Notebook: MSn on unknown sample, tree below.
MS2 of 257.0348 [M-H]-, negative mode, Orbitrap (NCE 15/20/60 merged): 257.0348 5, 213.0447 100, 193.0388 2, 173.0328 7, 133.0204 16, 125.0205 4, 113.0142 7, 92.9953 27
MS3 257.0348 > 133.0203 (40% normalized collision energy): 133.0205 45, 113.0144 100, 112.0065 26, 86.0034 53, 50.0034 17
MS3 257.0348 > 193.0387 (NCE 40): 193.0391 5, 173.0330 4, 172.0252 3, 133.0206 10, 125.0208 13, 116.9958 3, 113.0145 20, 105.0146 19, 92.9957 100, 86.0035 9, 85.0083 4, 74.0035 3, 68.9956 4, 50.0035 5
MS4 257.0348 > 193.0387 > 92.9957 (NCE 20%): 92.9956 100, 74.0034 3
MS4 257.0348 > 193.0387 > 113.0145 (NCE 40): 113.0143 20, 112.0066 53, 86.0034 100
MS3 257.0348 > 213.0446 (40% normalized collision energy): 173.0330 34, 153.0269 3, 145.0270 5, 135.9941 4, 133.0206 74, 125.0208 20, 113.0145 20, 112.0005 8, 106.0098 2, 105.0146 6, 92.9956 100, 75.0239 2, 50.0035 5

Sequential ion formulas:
C8H6F5N2O2- -(CH4F4O2)-> C7H2FN2-
C8H6F5N2O2- -(CHFO2)-> C7H5F4N2-
C8H6F5N2O2- -(CO2)-> C7H6F5N2-
Assigned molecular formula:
C8H7F5N2O2
SMILES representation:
CCn1nc(C(F)(F)F)c(C(=O)O)c1C(F)F
